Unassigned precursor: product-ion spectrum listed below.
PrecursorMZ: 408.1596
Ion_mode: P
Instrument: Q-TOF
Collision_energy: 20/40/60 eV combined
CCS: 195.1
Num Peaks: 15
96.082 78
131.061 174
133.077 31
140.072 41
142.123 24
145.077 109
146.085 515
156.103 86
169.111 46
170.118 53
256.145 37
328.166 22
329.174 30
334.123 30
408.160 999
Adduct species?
[M+H]+
Give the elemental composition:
C19H25N3O5S
In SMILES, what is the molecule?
C1CCCC(C(=O)OCC)N1C(=O)Cn1c(CS(C)(=O)=O)nc2ccccc21
Substance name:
ethyl 1-{2-[2-(methanesulfonylmethyl)-1H-1,3-benzodiazol-1-yl]acetyl}piperidine-2-carboxylate
